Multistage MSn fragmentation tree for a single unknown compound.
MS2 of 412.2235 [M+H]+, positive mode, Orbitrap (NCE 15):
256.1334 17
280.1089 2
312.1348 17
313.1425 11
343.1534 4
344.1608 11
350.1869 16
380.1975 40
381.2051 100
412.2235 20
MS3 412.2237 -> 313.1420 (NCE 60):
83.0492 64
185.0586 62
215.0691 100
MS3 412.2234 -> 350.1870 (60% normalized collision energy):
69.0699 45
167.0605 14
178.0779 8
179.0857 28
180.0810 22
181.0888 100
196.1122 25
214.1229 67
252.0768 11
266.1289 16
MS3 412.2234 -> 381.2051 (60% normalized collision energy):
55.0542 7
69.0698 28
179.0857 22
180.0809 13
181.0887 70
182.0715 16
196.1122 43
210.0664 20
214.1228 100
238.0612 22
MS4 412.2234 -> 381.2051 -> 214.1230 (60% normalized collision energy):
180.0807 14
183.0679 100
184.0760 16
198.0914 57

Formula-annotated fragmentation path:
C23H30N3O4+ -(C2H6O2)-> C21H24N3O2+
C23H30N3O4+ -(CH3O)-> C22H27N3O3+ -(C8H11N2O2)-> C14H16NO+
Q: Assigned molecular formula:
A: C23H29N3O4
Q: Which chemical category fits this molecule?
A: Pyridoindoles
Q: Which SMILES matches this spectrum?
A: O=C1C(OC)=CC2(C(C)(C)C=C)c3ccccc3N(OC)C23NC(=O)C(C(C)C)N13
